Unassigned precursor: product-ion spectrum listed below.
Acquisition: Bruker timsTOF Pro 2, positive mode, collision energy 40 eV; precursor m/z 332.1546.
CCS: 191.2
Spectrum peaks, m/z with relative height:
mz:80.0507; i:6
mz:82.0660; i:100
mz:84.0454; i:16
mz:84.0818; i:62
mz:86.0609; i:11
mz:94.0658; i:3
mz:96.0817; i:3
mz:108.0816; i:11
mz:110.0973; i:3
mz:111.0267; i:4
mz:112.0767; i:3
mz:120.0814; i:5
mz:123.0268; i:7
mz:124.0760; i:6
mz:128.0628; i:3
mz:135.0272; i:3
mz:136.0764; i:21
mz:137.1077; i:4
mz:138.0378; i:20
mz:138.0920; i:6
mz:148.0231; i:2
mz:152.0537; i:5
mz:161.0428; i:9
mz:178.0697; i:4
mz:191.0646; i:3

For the [M+H]+ case the neutral comes to 332.1546 - 1.0073 = 331.1473 Da.
Mass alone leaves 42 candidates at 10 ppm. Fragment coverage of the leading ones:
C13H22FN5O2S -1.5 ppm, 38%
C16H21N5OS +1.9 ppm, 35%
C14H26N3O2PS -3.1 ppm, 35%
C13H25N5OS2 -8.2 ppm, 30%
Candidate C16H21N5OS preferred (+1.9 ppm, RDBE 9); candidates such as C13H22FN5O2S achieve the same coverage only with more heteroatom kinds.
Fragment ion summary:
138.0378 C7H8NS+, loss of C9H14N4O
123.0268 C7H7S+, loss of C9H15N5O
111.0267 C6H7S+, loss of C10H15N5O
86.0609 C4H8NO+, loss of C12H14N4S
84.0818 C5H10N+, loss of C11H12N4OS; tetrahydropyridinium (piperidine type)
84.0454 C4H6NO+, loss of C12H16N4S
82.0660 C5H8N+, loss of C11H14N4OS
Fragment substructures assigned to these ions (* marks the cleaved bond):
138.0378 *N1CCc2sccc2C1
123.0268 *CCc1sccc1C*
84.0818 *C1CCNCC1
82.0660 *C1CCNCC1
Spectrum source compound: Cc1c(C(=O)N2CCc3sccc3C2)nnn1C1CCNCC1, C16H21N5OS.
